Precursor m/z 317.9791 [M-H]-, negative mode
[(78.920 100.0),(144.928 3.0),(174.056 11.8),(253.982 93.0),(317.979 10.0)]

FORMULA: C11H11BrFNO4
FRAGMENTS: 253.982 C10H9BrNO2-; 174.056 C10H8NO2-; 144.928 C4H2BrO-; 78.920 Br-
SMILES: O=C(c1occc1Br)N1CCC(CF)(C(=O)O)C1
INSTRUMENT: Bruker timsTOF Pro 2
COLLISION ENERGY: 20 eV
CCS: 162.9
